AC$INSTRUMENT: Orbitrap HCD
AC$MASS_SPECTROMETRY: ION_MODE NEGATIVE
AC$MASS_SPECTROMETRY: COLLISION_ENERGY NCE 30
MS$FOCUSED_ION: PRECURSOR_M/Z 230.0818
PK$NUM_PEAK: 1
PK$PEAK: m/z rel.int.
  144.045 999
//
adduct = [M-H]-
formula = C13H13NO3
groups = carboxylic acid; benzene ring; pyridine
smiles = CC(C)n1cc(C(=O)O)c2ccccc2c1=O
